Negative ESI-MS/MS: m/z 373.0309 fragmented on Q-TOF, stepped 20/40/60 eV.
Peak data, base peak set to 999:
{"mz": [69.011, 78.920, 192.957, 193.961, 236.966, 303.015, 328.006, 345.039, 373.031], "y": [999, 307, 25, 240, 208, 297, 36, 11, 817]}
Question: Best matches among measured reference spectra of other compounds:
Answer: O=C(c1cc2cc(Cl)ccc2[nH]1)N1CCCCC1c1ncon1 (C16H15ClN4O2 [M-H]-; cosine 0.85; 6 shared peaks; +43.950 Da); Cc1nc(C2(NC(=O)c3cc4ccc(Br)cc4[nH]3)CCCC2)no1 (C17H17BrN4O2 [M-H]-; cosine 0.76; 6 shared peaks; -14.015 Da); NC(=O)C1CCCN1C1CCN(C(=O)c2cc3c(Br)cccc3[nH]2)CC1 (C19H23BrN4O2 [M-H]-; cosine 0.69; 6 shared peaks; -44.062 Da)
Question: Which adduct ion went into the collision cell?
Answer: [M-H]-
Question: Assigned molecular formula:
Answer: C16H15BrN4O2
Question: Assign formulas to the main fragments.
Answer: 303.015 C14H12BrN2O-, 236.966 C9H6BrN2O-, 193.961 C8H5BrN-, 78.920 Br-, 69.011 C2HN2O-
Question: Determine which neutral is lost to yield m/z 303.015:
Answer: C2H2N2O
Question: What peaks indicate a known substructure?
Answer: 78.920 = bromide
Question: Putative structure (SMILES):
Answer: O=C(c1[nH]c2ccccc2c1Br)N1CCCCC1c1ncon1
